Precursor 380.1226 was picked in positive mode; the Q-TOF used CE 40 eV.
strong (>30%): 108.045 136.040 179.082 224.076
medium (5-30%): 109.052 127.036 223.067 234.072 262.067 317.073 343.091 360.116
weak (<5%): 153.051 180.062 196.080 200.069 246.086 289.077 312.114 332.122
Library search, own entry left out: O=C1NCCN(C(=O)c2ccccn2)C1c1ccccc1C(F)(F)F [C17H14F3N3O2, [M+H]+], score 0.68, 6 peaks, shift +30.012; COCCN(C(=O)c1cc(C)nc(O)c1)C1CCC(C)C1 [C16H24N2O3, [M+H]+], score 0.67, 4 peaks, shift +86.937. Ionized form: [M+H]+. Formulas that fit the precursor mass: C18H16F3N3O3 (+2.5 ppm), C20H17N3O5 (-3.9 ppm), C14H20F6NO2P (+4.6 ppm), C13H14F5N7O (-7.1 ppm), C17H24ClF2NO2S (-8.2 ppm); 124 CHNOPSFCl formulas within 10 ppm. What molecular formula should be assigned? C18H16F3N3O3. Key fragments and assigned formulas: 360.116 C18H16F2N3O3+; 343.091 C18H13F2N2O3+; 317.073 C16H11F2N2O3+; 224.076 C11H10F2N2O+; 223.067 C11H9F2N2O+; 200.069 C10H9F3N+; 179.082 C9H11N2O2+; 109.052 C6H7NO+. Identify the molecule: 4-(2-hydroxy-6-methylpyridine-4-carbonyl)-3-[4-(trifluoromethyl)phenyl]piperazin-2-one. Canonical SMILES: Cc1cc(C(=O)N2CCNC(=O)C2c2ccc(C(F)(F)F)cc2)cc(O)n1.
